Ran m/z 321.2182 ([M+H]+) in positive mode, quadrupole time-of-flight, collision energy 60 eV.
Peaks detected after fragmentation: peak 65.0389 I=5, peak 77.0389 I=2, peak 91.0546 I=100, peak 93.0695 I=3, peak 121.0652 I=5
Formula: C18H28N2O3
Groups: lactam, alcohol, methoxy, tertiary amine, benzene ring
Name: 3-[(2-hydroxyethyl)[(2-methoxyphenyl)methyl]amino]-1-(propan-2-yl)piperidin-2-one
Smiles: COc1ccccc1CN(CCO)C1CCCN(C(C)C)C1=O
